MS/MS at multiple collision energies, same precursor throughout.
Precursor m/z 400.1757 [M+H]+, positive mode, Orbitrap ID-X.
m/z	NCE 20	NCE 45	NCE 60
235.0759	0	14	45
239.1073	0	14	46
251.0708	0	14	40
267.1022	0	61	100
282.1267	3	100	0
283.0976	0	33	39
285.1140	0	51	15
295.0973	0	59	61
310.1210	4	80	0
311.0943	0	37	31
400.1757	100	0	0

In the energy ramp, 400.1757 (C22H26NO6+) starts as the base peak and 267.1022 (C17H15O3+) ends as it.
FRAGMENTS: 295.0973 C18H15O4+, 285.1140 C17H17O4+, 283.0976 C17H15O4+, 267.1022 C17H15O3+, 251.0708 C16H11O3+, 239.1073 C16H15O2+, 235.0759 C16H11O2+
FORMULA: C22H25NO6
NP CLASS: Alkaloids / Tyrosine alkaloids
SMILES: N(C(C)=O)C1CCc2cc(OC)c(OC)c(OC)c2-c2ccc(OC)c(=O)cc21
NAME: colchicine
